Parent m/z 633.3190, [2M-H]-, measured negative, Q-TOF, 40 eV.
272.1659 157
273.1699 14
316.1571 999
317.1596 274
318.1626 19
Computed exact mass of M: 317.1627. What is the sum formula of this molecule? C18H23NO4. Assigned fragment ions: 316.1571 C18H22NO4-, 272.1659 C17H22NO2-. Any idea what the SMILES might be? O=C(O)c1cccc(C(=O)N2CCC(OC3CCCC3)CC2)c1.
